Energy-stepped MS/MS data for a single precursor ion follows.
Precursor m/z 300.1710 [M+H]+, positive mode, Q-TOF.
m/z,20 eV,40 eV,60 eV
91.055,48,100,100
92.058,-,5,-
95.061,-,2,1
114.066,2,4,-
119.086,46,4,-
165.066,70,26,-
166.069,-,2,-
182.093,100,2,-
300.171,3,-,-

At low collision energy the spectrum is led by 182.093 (C8H12N3O2+); at high energy, 91.055 (C7H7+) takes over.
Major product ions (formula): 182.093 C8H12N3O2+, 165.066 C8H9N2O2+, 119.086 C9H11+, 91.055 C7H7+
Formula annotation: C17H21N3O2
Inferred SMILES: CCC(NC(=O)CCc1nnc(C2CC2)o1)c1ccccc1
